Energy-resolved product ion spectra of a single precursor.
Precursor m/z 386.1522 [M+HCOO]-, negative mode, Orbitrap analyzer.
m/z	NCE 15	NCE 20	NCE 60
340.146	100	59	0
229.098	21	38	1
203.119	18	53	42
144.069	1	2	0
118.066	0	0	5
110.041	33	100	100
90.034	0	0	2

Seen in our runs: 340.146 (C19H19FN3O2-) tops the low-energy scan, 110.041 (C6H5FN-) tops the high-energy scan.
fragments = 340.146 C19H19FN3O2-, 229.098 C13H13N2O2-, 203.119 C12H15N2O-, 110.041 C6H5FN-
formula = C19H20FN3O2
smiles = CCC(=O)N1CCc2ccc(NC(=O)Nc3ccccc3F)cc2C1
